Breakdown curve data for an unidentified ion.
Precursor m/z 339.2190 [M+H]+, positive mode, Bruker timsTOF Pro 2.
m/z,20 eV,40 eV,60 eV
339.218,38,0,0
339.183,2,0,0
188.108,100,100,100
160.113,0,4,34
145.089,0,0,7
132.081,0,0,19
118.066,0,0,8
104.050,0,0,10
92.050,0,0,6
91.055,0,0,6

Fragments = 188.108 C12H14NO+; 160.113 C11H14N+; 132.081 C9H10N+
Formula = C20H26N4O
Smiles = N1(c2ccc(C(=O)N3CCCC(c4ncc[nH]4)C3)cc2)CCCCC1
